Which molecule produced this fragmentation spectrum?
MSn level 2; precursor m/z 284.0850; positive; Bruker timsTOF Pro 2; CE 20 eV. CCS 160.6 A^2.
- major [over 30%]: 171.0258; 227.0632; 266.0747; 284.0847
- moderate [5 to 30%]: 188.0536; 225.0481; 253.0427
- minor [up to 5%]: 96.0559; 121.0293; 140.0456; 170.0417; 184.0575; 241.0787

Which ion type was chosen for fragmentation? [M+H]+
Identify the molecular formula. C12H11F2N3O3
2D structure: CNC(=O)Cc1noc(-c2ccc(OC(F)F)cc2)n1
